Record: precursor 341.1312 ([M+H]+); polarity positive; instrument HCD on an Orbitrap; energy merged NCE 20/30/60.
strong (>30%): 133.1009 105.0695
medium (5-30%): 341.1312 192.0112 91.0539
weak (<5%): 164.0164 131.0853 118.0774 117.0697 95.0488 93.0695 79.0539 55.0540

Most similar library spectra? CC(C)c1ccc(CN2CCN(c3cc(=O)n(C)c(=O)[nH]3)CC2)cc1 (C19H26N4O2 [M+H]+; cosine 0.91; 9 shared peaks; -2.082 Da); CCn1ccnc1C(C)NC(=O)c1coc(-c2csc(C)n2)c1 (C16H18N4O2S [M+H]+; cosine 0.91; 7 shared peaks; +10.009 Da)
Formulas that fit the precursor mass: C19H20N2O2S (-1.8 ppm), C17H14F2N6 (-2.6 ppm), C14H23F2O5P (-3.5 ppm); 35 CHNOPSFCl formulas within 5 ppm
What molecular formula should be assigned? C19H20N2O2S
Please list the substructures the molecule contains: amide; thioether; benzene ring
Predicted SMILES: CC(C)c1ccc(CNC(=O)CSc2nc3ccccc3o2)cc1
